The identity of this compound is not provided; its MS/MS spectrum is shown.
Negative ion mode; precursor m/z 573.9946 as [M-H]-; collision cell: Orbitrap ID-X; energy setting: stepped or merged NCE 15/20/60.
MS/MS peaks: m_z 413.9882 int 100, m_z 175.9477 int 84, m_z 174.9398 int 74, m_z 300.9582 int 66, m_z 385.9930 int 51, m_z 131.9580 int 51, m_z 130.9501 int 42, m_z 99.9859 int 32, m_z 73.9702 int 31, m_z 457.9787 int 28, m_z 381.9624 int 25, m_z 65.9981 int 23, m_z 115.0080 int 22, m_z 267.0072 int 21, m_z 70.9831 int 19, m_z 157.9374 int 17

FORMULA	C17H17N7O8S4
NAME	cefotetan
SMILES	COC1(NC(=O)C2SC(=C(C(N)=O)C(=O)O)S2)C(=O)N2C(C(=O)O)=C(CSc3nnnn3C)CSC21
